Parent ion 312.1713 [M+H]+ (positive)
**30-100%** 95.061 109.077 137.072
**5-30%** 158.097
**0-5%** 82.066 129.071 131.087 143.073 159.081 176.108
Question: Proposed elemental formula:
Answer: C18H21N3O2
Question: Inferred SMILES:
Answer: Cn1ccc(CCC(=O)N2CCC3(C2)OCc2ccccc23)n1
Question: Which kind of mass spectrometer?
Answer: Bruker timsTOF Pro 2
Question: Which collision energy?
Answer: 40 eV
Question: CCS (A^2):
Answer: 177.2
